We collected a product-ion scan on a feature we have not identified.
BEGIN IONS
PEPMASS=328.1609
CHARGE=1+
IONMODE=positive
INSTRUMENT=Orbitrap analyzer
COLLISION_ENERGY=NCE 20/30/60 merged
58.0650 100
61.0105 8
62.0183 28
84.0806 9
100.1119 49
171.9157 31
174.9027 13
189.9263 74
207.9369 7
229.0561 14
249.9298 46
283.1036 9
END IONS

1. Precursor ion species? [M]+
2. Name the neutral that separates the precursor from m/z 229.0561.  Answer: C6H13N
3. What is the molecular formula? C19H24N2OS
4. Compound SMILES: COc1ccc2c(c1)N(CC(C)CN(C)C)c1ccccc1S2
5. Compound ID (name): Levomepromazine
